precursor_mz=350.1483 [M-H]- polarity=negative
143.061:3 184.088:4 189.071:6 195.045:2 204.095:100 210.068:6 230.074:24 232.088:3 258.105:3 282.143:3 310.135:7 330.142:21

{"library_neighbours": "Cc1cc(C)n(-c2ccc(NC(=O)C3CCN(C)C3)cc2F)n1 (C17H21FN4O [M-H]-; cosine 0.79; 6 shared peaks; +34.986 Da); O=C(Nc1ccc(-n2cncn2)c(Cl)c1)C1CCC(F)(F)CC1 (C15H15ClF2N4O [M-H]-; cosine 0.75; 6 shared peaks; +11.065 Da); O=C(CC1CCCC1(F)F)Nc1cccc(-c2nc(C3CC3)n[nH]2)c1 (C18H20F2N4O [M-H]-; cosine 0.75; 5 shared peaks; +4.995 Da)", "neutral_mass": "351.1558", "candidate_formulas": "C18H20F3N3O (-0.8 ppm), C15H29NO4S2 (+5.1 ppm), C16H25F3NO2P (-5.5 ppm), C18H26ClN3S (+5.6 ppm), C14H24F2N3O3P (+9.2 ppm); 50 CHNOPSFCl formulas within 10 ppm", "formula": "C18H20F3N3O", "fragments": "330.142 C18H18F2N3O-, 310.135 C18H17FN3O-, 230.074 C12H9FN3O-, 210.068 C12H8N3O-, 204.095 C11H11FN3-", "rdbe": "9", "smiles": "c1cc(-n2nc(C)cc2C)c(F)cc1NC(=O)C1CCC(F)(F)CC1", "name": "N-[4-(3,5-dimethyl-1H-pyrazol-1-yl)-3-fluorophenyl]-4,4-difluorocyclohexane-1-carboxamide", "instrument": "Bruker timsTOF Pro 2", "collision_energy": "40 eV", "ccs": "199.7"}
